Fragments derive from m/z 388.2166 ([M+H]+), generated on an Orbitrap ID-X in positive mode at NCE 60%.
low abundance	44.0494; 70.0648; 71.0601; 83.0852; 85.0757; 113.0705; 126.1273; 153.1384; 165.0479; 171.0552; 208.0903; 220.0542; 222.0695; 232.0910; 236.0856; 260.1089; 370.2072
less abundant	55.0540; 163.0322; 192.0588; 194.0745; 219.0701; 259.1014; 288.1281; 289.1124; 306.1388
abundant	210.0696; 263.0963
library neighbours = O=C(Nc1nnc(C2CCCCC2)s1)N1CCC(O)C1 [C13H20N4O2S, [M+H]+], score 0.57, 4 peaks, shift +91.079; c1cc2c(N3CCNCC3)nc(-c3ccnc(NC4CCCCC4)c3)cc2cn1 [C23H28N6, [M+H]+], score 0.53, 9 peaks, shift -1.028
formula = C20H29N5OS
name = 2-(4-CYCLOHEXYLPIPERAZINE-1-CARBONYL)-N,N,5-TRIMETHYLTHIENO[3,4-D]PYRIMIDIN-4-AMINE
smiles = Cc1scc2nc(C(=O)N3CCN(C4CCCCC4)CC3)nc(N(C)C)c12
